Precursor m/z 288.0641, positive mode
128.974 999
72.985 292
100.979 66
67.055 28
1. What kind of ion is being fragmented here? [M+H]+
2. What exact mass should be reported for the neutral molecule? 287.0561
3. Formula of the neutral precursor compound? C12H14ClNO5
4. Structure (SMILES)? N(CC(=O)O)(C(=O)c1ccc(Cl)o1)C1CCOCC1
5. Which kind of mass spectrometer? Bruker timsTOF Pro 2
6. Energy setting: 60 eV
7. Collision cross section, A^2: 157.0
